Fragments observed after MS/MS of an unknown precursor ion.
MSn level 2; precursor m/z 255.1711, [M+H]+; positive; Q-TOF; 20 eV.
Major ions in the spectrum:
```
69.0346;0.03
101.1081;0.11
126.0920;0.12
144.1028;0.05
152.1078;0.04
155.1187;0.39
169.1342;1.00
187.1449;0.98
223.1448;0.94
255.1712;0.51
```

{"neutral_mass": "254.1630", "precursor_ion": "C13H23N2O3+", "fragments": "223.1448 C12H19N2O2+, 187.1449 C9H19N2O2+, 169.1342 C9H17N2O+, 155.1187 C8H15N2O+, 152.1078 C9H14NO+, 144.1028 C7H14NO2+, 126.0920 C7H12NO+, 101.1081 C5H13N2+", "neutral_losses": "CH4O (methanol) to 223.1448", "formula": "C13H22N2O3", "rdbe": "4", "groups": "amide; methoxy", "smiles": "O=C(C1CC1)N1CCCN(C(=O)CCOC)CC1", "name": "1-(4-cyclopropanecarbonyl-1,4-diazepan-1-yl)-3-methoxypropan-1-one"}
